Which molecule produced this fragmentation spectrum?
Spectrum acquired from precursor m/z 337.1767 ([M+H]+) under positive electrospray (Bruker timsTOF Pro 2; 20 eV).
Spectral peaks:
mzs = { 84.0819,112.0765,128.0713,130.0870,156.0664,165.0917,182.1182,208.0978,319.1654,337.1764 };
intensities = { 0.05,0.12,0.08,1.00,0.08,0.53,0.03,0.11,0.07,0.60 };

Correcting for [M+H]+, the parent compound comes out at 337.1767 - 1.0073 = 336.1694 Da.
39 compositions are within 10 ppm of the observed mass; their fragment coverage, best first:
C10H24N8O3S +0.6 ppm, 98%
C17H24N2O5 +2.7 ppm, 98%
C10H21FN8O4 +7.3 ppm, 98%
Candidate C17H24N2O5 preferred (+2.7 ppm, RDBE 7); candidates such as C10H24N8O3S achieve the same coverage only with more heteroatom kinds.
Assigned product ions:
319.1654 C17H23N2O4+, loss of water (H2O)
208.0978 C11H14NO3+, loss of C6H11NO2
165.0917 C10H13O2+, loss of C7H12N2O3
156.0664 C7H10NO3+, loss of C10H15NO2
130.0870 C6H12NO2+, loss of C11H13NO3
128.0713 C6H10NO2+, loss of C11H15NO3
112.0765 C6H10NO+, loss of C11H15NO4
84.0819 C5H10N+, loss of C12H15NO5; tetrahydropyridinium (piperidine type)
Here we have 1-{[2-(2,4-dimethoxyphenyl)ethyl]carbamoyl}piperidine-3-carboxylic acid, C17H24N2O5, whose SMILES is c1cc(OC)cc(OC)c1CCNC(=O)N1CCCC(C(=O)O)C1.
